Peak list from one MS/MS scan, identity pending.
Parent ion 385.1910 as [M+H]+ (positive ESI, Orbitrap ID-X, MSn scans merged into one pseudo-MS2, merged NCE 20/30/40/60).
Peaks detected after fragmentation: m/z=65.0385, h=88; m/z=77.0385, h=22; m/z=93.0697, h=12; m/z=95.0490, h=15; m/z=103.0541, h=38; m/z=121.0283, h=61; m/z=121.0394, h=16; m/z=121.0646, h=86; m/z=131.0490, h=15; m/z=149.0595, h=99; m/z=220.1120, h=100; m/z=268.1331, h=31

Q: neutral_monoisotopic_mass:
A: 384.1838
Q: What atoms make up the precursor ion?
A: C25H25N2O2+
Q: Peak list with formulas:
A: 220.1120 C16H14N+, 149.0595 C9H9O2+, 121.0646 C8H9O+, 121.0283 C7H5O2+, 65.0385 C5H5+
Q: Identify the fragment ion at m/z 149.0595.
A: C9H9O2+
Q: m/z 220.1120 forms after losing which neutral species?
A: C9H11NO2
Q: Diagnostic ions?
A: 77.0385 = phenyl
Q: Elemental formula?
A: C25H24N2O2
Q: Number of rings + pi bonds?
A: 15
Q: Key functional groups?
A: amide; benzene ring; indole
Q: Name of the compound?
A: 2-ethoxy-N-[2-(1H-indol-3-yl)-2-phenylethyl]benzamide
Q: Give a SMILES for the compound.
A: CCOc1ccccc1C(=O)NCC(c1ccccc1)c1c[nH]c2ccccc12
